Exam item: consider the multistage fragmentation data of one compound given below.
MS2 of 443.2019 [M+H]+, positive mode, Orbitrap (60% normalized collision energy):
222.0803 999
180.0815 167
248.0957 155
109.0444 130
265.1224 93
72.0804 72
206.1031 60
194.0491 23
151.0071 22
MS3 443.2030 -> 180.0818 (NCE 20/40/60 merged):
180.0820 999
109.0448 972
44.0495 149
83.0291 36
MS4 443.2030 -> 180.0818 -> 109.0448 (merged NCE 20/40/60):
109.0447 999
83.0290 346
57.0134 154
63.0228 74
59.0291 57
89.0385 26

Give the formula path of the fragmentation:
C22H28FN6OS+ -(C12H17N5S)-> C10H11FNO+ -(C3H5NO)-> C7H6F+
- What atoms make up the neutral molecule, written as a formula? C22H27FN6OS
- Structural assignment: CC(C)Sc1nc(N2CCCC2)c2cnn(CCNC(=O)Cc3ccc(F)cc3)c2n1
